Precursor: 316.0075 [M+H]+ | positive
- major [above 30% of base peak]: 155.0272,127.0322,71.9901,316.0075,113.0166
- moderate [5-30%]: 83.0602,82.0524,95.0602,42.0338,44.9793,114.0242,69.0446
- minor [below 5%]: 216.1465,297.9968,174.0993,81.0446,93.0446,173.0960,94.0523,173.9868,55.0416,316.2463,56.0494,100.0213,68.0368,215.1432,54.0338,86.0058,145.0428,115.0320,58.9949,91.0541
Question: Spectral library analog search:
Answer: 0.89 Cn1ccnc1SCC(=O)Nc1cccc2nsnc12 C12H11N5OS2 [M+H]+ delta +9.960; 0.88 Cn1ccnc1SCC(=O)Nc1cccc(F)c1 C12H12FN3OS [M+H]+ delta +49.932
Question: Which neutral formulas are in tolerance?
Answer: C12H11Cl2N3OS (+0.7 ppm), C10H4ClF6N3 (+1.4 ppm), C7H6Cl2F3N7 (-3.7 ppm), C14H5NO8 (-4.1 ppm), C10H6F5NO3S (+4.3 ppm); 37 CHNOPSFCl formulas within 5 ppm
Question: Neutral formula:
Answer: C12H11Cl2N3OS
Question: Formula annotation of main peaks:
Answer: 155.0272 C6H7N2OS+, 127.0322 C5H7N2S+, 113.0166 C4H5N2S+, 83.0602 C4H7N2+, 71.9901 C2H2NS+
Question: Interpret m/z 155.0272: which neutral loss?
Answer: C6H5Cl2N
Question: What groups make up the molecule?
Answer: amide, thioether, benzene ring, imidazole, aryl chloride
Question: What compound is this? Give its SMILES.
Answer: Cn1ccnc1SCC(=O)Nc1cc(Cl)cc(Cl)c1
Question: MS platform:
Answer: Orbitrap ID-X, MSn scans merged into one pseudo-MS2
Question: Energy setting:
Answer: NCE 20/30/40/60 merged
